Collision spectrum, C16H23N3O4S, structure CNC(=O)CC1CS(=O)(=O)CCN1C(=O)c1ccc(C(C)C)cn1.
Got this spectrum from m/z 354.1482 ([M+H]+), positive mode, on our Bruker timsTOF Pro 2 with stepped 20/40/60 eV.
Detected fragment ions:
120.081 | 1.00 C8H10N+; 354.149 | 0.68 C16H24N3O4S+; 323.107 | 0.37 C15H19N2O4S+; 148.076 | 0.25 C9H10NO+; 93.070 | 0.24; 91.055 | 0.12 C7H7+; 77.039 | 0.11; 191.118 | 0.09 C11H15N2O+; 189.070 | 0.07; 281.096 | 0.07 C13H17N2O3S+; 103.055 | 0.05 C8H7+; 147.092 | 0.04 C9H11N2+
Ion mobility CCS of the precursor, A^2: 185.8
